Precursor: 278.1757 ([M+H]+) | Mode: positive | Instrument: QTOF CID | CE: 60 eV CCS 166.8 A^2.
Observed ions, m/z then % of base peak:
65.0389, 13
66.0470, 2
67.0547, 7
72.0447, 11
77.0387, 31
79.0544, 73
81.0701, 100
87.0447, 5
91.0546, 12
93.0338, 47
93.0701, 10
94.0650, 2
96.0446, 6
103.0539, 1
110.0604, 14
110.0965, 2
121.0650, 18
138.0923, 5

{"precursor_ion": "C16H24NO3+", "fragments": "121.0650 C8H9O+, 110.0604 C6H8NO+, 93.0338 C6H5O+, 91.0546 C7H7+, 81.0701 C6H9+, 79.0544 C6H7+, 77.0387 C6H5+, 65.0389 C5H5+", "formula": "C16H23NO3", "smiles": "C1(C(=O)OC)C2CCC(C2)C1NC(=O)C1CC=CCC1"}
